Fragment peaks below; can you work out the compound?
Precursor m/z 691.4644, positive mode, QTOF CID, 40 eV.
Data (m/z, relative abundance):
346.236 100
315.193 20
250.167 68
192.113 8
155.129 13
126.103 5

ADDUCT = [2M+H]+
NEUTRAL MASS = 345.2277
FRAGMENTS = 346.236 C17H28N7O+; 315.193 C16H23N6O+; 250.167 C12H20N5O+
FORMULA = C17H27N7O
GROUPS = lactam; secondary amine; pyrazole
SMILES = Cc1c(C2C(NCc3nnc(C(C)C)n3C)CC(=O)N2C)cnn1C
